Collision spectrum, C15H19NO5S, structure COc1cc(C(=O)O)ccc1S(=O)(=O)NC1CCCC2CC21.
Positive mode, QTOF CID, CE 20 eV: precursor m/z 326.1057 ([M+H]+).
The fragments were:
over 30%:
95.086 [C7H11+], 215.001 [C8H7O5S+]
5 to 30%:
82.065 [C5H8N+], 111.104 [C7H13N+], 123.043 [C7H7O2+], 167.035
up to 5%:
326.101 [C15H20NO5S+]
